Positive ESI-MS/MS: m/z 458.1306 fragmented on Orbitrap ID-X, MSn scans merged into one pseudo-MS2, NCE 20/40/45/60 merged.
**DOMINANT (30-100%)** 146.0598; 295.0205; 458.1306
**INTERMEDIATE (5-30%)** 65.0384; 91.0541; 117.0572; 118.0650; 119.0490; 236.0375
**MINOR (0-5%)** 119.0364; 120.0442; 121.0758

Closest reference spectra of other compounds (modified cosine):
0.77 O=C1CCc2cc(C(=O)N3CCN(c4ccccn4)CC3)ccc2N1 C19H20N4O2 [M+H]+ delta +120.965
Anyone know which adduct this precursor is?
[M+H]+
Which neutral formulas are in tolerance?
C17H29Cl2F4NO2S (+0.2 ppm), C21H23N5O3S2 (-2.0 ppm), C22H26Cl2FNO4 (+2.3 ppm), C13H31Cl2FN5O3PS (-2.9 ppm), C21H15N9O4 (-3.0 ppm); 147 CHNOPSFCl formulas within 5 ppm
Assigned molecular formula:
C21H23N5O3S2
Assign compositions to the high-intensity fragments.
295.0205 C12H11N2O3S2+, 146.0598 C9H8NO+, 117.0572 C8H7N+
Which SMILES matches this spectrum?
O=C(c1ccc(NC2=NC3CS(=O)(=O)CC3S2)cc1)N1CCN(c2ccccn2)CC1
